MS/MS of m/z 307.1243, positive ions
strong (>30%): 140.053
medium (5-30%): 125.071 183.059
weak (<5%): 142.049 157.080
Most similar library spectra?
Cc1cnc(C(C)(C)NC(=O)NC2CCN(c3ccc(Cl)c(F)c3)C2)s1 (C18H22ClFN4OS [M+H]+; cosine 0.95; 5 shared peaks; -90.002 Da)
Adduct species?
[M+H]+
MolecularFormula:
C14H18N4O2S
Formula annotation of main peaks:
183.059 C8H11N2OS+, 157.080 C7H13N2S+, 140.053 C7H10NS+, 125.071 C6H9N2O+
Structure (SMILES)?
COc1ncccc1NC(=O)NC(C)(C)c1ncc(C)s1
Which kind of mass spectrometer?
Bruker timsTOF Pro 2
Which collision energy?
20 eV
Collision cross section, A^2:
169.2
